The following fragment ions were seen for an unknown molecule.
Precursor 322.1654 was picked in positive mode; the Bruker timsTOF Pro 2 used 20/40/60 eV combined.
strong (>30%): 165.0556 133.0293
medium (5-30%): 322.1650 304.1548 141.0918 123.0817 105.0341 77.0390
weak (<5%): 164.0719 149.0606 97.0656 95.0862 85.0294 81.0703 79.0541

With [M+H]+ as the ion type, we get M = 322.1654 - 1.0073 = 321.1581.
Formula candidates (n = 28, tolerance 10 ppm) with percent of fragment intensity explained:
C17H23NO5 +1.6 ppm, 97%
C15H25F2NO2S +2.2 ppm, 69%
C15H20FN5O2 -6.2 ppm, 53%
C16H24N3O2P -7.8 ppm, 52%
C13H19N7O3 +9.9 ppm, 97%
Product-ion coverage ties C17H23NO5 with C13H19N7O3; formula assigned as C17H23NO5 (+1.6 ppm, RDBE 7).
Observed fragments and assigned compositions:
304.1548 C17H22NO4+, loss of water (H2O)
165.0556 C9H9O3+, loss of C8H15NO2
141.0918 C8H13O2+, loss of C9H11NO3
133.0293 C8H5O2+, loss of C9H19NO3
105.0341 C7H5O+, loss of C10H19NO4; benzoyl
Cleavage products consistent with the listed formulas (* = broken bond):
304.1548 *C(=O)c1cc(CNC(=O)CCC2CCCCO2)ccc1OC
165.0556 *Cc1ccc(OC)c(C(=O)O)c1
141.0918 *C(=O)CCC1CCCCO1
105.0341 *c1ccc(OC)c(*)c1
Compound: 2-methoxy-5-{[3-(oxan-2-yl)propanamido]methyl}benzoic acid. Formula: C17H23NO5. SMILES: COc1ccc(CNC(=O)CCC2CCCCO2)cc1C(=O)O.
